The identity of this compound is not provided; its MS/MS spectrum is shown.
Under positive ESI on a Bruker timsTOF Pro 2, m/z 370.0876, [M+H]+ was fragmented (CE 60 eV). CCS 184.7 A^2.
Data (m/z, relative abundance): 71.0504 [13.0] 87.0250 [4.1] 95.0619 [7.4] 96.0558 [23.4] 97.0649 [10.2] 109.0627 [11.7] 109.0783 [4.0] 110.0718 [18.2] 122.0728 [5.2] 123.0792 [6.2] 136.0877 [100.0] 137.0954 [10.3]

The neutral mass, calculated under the [M+H]+ assumption, is 370.0876 - 1.0073 = 369.0803 Da.
Formula: C15H16FN3O5S, +2.3 ppm, RDBE 9 (one of 132 candidates at 10 ppm).
How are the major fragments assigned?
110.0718 C5H8N3+, loss of C10H9FO5S
96.0558 C4H6N3+, loss of C11H11FO5S
71.0504 C4H7O+, loss of C11H10FN3O4S
Substructure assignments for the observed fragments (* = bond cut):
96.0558 *Nc1cnn(*)c1C
71.0504 *C1CCOC1
Formula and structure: C15H16FN3O5S; n1cc(NS(=O)(=O)c2ccc(C(=O)O)cc2F)c(C)n1C1CCOC1
